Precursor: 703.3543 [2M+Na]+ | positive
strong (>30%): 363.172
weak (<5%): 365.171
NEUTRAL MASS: 340.1821
FORMULA: C17H28N2O3S
INSTRUMENT: Bruker timsTOF Pro 2
COLLISION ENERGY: 60 eV
CCS: 252.3
